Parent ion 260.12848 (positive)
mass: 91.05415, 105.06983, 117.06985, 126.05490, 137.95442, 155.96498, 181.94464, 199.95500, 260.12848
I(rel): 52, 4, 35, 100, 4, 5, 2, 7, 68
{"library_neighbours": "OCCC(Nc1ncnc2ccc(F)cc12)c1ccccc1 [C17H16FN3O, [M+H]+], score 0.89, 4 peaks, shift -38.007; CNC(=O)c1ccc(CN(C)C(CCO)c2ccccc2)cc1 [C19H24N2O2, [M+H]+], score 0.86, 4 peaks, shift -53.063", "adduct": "[M+H]+", "formula": "C15H17NO3", "fragments": "126.05490 C6H8NO2+; 117.06985 C9H9+; 105.06983 C8H9+; 91.05415 C7H7+", "smiles": "Cc1c(O)c(=O)ccn1C(CO)Cc1ccccc1", "instrument": "Orbitrap ID-X", "collision_energy": "20% (normalized)"}
